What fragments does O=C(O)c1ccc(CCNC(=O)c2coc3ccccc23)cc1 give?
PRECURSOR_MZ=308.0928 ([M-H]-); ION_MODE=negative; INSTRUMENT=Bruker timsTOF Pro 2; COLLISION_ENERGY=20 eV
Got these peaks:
308.0935 81
264.1017 8
221.0975 2
160.0404 3
135.0452 14
117.0346 100
Collision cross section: 176.1
